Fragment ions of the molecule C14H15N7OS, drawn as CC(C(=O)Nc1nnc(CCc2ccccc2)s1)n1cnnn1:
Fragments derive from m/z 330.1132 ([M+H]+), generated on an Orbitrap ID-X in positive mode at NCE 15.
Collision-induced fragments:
44.0495[131] <C2H6N+>;206.0748[145] <C10H12N3S+>;231.0701[1000];232.0906[95] <C12H14N3S+>;274.1125[720];287.0964[74];302.1074[78];330.1131[37] <C14H16N7OS+>
